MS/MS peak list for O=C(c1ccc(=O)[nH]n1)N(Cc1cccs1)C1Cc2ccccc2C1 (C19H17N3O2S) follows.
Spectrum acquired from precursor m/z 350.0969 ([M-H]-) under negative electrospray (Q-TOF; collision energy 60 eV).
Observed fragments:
82.9974 = 15.4% C4H3S-; 95.0255 = 100.0% C4H3N2O-; 108.0091 = 2.4% C5H2NO2-; 110.0066 = 5.1% C5H4NS-; 115.0545 = 4.7% C9H7-; 120.0036 = 6.8% C7H4S-; 162.0313 = 2.6% C7H4N3O2-; 232.0205 = 2.8%
Collision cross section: 188.8
